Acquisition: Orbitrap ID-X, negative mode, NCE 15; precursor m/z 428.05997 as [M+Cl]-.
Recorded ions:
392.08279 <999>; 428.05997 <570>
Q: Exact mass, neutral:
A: 393.0898
Q: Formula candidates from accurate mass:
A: C20H21Cl2NO3 (+1.8 ppm), C16H14ClF2N7O (-2.7 ppm), C13H23ClF3N3OS2 (-4.4 ppm), C21H13F2N3O3 (-4.9 ppm); 85 CHNOPSFCl formulas within 5 ppm
Q: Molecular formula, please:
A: C20H21Cl2NO3
Q: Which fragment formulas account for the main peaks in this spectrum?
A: 392.08279 C20H20Cl2NO3-
Q: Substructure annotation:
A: amide, alcohol, benzene ring, aryl chloride
Q: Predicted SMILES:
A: O=C(NCC1(c2ccccc2)CCOCC1)C(O)c1cc(Cl)cc(Cl)c1
